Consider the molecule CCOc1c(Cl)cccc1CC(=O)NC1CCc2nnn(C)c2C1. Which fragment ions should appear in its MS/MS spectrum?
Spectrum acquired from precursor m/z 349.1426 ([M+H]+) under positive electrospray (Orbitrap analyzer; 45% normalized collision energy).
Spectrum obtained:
84.080 6
86.060 6
93.057 18
97.076 5
108.080 70
136.087 100
141.010 10
151.074 10
153.113 6
169.005 12
178.041 8
196.108 14
